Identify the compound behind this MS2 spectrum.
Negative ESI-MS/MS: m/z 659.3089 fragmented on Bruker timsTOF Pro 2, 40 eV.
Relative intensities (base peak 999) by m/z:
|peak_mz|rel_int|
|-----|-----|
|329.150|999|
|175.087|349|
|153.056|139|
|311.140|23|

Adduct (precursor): [2M-H]-
Formula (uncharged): C18H22N2O4
Groups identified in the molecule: carboxylic acid, amide, benzene ring
Enter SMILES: O=C(CC1(C(=O)O)CCCC1)Nc1ccc(C(=O)NC2CC2)cc1
